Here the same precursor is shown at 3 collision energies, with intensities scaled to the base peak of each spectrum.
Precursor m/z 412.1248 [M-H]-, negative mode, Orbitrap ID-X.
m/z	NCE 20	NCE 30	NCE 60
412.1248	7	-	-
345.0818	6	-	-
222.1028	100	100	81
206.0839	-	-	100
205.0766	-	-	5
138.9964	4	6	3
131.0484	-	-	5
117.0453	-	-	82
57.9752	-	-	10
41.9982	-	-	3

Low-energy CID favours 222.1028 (C14H12N3-), whereas high-energy CID favours 206.0839 (C14H10N2-).
MS2 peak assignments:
222.1028 C14H12N3-, 206.0839 C14H10N2-, 117.0453 C7H5N2-
Formula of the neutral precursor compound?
C23H19N5OS
Output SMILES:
c1ccc(C(NC(=O)Cc2csc(-n3cccc3)n2)c2nc3ccccc3[nH]2)cc1
